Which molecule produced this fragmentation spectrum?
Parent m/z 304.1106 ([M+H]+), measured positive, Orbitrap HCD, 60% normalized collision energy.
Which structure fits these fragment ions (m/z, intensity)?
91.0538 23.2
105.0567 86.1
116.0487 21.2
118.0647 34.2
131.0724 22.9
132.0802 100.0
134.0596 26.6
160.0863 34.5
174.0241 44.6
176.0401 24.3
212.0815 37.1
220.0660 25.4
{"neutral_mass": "303.1041", "precursor_ion": "C15H18N3O2S+", "fragments": "212.0815 C12H10N3O+, 176.0401 C9H8N2S+, 174.0241 C9H6N2S+, 134.0596 C8H8NO+, 132.0802 C9H10N+, 131.0724 C9H9N+, 118.0647 C8H8N+, 105.0567 C7H7N+", "formula": "C15H17N3O2S", "rdbe": "9", "groups": "aniline nitrogen, thioether, benzene ring, morpholine, pyrimidine", "smiles": "CSc1nccc(Oc2ccc(N3CCOCC3)cc2)n1"}
